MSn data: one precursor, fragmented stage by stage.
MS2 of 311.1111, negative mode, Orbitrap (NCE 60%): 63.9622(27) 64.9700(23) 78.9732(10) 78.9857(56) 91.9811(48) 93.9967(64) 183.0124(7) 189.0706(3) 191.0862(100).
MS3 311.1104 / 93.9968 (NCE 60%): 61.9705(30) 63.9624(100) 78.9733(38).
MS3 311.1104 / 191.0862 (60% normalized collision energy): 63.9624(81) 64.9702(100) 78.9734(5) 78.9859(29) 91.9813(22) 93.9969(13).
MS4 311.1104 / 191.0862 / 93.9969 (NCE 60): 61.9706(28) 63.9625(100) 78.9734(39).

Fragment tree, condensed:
C11H23N2O4S2-, minus C10H19NO2S gives CH4NO2S-
C11H23N2O4S2-, minus C4H8O2S gives C7H15N2O2S-, minus C6H11N gives CH4NO2S-
Q: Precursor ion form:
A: [M-H]-
Q: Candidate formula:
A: C11H24N2O4S2
Q: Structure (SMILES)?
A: CCCCS(=O)(=O)N1CCCCC1CNS(C)(=O)=O
